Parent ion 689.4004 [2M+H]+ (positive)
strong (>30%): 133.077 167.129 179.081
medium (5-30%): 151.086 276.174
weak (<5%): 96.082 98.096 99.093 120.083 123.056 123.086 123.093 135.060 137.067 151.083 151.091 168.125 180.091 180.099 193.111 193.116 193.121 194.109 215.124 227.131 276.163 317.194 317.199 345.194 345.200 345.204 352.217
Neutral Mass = 344.1961
Formula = C17H24N6O2
Precursor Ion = C34H49N12O4+
Smiles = O=C(c1c[nH]nc1C1CCOCC1)N1CCCC(Cn2ccnn2)C1
Instrument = Bruker timsTOF Pro 2
Collision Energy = 60 eV
Ccs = 264.3
